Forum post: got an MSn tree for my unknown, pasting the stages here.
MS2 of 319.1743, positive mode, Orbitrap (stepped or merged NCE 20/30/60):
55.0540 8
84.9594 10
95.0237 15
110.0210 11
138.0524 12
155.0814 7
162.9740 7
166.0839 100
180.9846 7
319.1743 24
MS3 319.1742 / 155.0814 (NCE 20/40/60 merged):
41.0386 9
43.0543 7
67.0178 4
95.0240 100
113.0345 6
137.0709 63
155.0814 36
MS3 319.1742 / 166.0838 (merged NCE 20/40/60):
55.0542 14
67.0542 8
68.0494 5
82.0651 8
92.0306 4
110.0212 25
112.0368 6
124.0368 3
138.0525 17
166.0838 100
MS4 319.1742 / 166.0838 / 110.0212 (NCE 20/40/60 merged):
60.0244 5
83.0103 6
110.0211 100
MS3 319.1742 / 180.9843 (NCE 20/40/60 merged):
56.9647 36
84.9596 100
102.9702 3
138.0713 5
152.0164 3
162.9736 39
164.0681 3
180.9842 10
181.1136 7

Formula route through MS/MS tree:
C14H22F3N4O+, minus C7H11N3O gives C7H11F3N+, minus C4H8 gives C3H3F3N+
1. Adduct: [M+H]+
2. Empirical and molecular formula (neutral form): C14H21F3N4O
3. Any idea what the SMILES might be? CC(C)n1ccc(C(=O)NC2CCCN(CC(F)(F)F)C2)n1
